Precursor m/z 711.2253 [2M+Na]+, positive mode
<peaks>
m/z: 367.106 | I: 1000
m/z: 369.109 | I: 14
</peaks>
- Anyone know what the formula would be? C18H17FN2O4
- Instrument: Bruker timsTOF Pro 2
- CE: 60 eV
- Collision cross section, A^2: 251.5
